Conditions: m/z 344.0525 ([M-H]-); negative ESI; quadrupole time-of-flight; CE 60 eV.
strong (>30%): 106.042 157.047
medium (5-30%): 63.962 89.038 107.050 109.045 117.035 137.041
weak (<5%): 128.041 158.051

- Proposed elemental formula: C13H13F2N3O4S
- Output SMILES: C=CCn1c(S(=O)(=O)Cc2ccc(OC(F)F)cc2)n[nH]c1=O
